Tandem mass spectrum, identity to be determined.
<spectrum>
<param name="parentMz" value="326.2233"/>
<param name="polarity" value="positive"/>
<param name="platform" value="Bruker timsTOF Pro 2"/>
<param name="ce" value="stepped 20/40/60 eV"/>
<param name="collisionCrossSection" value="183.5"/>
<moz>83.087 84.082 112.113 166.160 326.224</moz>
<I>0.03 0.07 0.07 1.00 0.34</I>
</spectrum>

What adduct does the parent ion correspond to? [M+H]+. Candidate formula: C20H27N3O. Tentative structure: Cn1c(CN(CC2CC2)C2CCCCC2)nc2ccccc2c1=O.
